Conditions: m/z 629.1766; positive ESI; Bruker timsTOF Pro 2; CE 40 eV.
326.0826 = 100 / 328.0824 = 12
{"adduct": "[2M+Na]+", "formula": "C16H17NO3S", "fragments": "326.0826 C16H17NNaO3S+", "rdbe": "9"}
